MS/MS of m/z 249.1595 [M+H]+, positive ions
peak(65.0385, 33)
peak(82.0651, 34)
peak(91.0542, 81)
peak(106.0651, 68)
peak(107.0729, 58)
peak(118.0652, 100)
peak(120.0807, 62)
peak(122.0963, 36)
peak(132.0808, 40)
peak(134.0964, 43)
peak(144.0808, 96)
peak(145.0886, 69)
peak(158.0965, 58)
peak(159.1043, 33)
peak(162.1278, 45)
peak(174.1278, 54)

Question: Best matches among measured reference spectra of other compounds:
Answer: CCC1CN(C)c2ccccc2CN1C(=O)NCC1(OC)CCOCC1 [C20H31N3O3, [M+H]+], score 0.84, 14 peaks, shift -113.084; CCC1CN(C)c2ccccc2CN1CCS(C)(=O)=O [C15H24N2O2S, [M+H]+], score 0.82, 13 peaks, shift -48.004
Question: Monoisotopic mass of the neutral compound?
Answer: 248.1525
Question: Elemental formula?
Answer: C14H20N2O2
Question: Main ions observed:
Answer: 158.0965 C11H12N+, 145.0886 C10H11N+, 144.0808 C10H10N+, 120.0807 C8H10N+, 118.0652 C8H8N+, 107.0729 C7H9N+, 106.0651 C7H8N+, 91.0542 C7H7+
Question: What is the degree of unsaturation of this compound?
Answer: 6
Question: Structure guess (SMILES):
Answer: CCC1CN(C)c2ccccc2CN1CC(=O)O
Question: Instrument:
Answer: Orbitrap ID-X, MSn scans merged into one pseudo-MS2
Question: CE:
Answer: merged NCE 20/30/40/60
